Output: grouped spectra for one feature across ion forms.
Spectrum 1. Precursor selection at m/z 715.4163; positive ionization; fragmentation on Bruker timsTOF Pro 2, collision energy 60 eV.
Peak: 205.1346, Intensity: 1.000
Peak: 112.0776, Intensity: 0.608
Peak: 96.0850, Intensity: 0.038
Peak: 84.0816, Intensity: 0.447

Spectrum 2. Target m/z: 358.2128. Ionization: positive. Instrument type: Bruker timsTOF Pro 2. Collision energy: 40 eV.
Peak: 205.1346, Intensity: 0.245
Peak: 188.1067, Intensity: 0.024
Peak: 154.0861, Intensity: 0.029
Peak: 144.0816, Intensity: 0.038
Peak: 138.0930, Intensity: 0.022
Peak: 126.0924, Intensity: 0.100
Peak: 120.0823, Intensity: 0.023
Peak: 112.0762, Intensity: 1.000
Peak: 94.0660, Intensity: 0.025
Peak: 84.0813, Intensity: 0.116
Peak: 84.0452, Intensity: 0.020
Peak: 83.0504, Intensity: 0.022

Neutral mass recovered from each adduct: 357.2045 from 715.4163 as [2M+H]+; 357.2055 from 358.2128 as [M+H]+.
1. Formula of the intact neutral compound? C20H27N3O3
2. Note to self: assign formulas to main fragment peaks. from the [2M+H]+ precursor, 205.1346 C12H17N2O+; 112.0776 C6H10NO+; 84.0816 C5H10N+
3. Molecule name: 1-[2-(cyclobutylformamido)propanoyl]-N-phenylpiperidine-4-carboxamide
4. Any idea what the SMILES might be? CC(NC(=O)C1CCC1)C(=O)N1CCC(C(=O)Nc2ccccc2)CC1
